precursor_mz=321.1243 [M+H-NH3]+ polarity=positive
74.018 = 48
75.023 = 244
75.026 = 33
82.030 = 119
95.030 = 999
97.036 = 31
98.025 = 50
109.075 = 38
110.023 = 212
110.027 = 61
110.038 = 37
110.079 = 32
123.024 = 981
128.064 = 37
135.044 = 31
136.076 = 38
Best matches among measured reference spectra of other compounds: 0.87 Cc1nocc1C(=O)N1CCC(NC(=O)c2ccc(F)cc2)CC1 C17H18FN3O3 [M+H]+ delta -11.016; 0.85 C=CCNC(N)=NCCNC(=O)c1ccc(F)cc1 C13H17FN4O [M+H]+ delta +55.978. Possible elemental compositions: C16H20FN3O4 (-0.6 ppm), C11H20F5N3O3 (+3.2 ppm), C12H16FN9O2 (+7.3 ppm); 48 CHNOPSFCl formulas within 10 ppm. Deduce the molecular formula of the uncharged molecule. C16H20FN3O4. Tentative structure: N1(C(=O)C(CC(N)=O)NC(=O)c2ccccc2F)CC(OCC)C1. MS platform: Bruker timsTOF Pro 2. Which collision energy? 60 eV. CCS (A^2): 172.7.
